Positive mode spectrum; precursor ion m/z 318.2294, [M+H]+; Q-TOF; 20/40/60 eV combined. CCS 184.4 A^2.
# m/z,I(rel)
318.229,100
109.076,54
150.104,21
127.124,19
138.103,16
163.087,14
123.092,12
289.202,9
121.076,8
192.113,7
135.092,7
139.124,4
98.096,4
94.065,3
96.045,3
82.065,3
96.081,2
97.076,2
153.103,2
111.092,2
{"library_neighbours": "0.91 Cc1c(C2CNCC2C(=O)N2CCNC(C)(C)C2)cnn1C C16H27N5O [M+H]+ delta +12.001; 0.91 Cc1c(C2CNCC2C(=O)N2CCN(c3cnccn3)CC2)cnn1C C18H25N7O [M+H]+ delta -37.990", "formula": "C17H27N5O", "precursor_ion": "C17H28N5O+", "smiles": "Cc1c(C2CNCC2C(=O)N2CCN(C3CC3)CC2)cnn1C", "name": "1-cyclopropyl-4-[(3R,4S)-4-(1,5-dimethyl-1H-pyrazol-4-yl)pyrrolidine-3-carbonyl]piperazine"}
